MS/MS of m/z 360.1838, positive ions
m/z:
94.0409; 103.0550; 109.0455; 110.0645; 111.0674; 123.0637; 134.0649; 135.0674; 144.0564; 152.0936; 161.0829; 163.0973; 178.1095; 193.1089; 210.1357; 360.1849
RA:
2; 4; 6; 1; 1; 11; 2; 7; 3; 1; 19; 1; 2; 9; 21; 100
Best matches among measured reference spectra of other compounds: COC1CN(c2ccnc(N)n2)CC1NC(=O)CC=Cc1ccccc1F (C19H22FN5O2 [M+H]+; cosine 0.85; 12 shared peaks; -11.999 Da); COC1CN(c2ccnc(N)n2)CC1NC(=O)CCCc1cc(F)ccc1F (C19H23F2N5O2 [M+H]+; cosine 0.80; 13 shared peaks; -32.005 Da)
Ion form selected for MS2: [M+H]+
Deduce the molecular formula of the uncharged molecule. C18H22FN5O2
Formula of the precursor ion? C18H23FN5O2+
Peak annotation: 193.1089 C9H13N4O+; 109.0455 C7H6F+
Anything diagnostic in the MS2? 109.0455 = fluorobenzyl
Can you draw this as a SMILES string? COC1CN(c2ccnc(N)n2)CC1NC(=O)CCc1ccccc1F
Structure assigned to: rac-N-[(3R,4S)-1-(2-aminopyrimidin-4-yl)-4-methoxypyrrolidin-3-yl]-3-(2-fluorophenyl)propanamide
Which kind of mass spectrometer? Bruker timsTOF Pro 2
Which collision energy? 20/40/60 eV combined
Collision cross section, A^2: 186.9
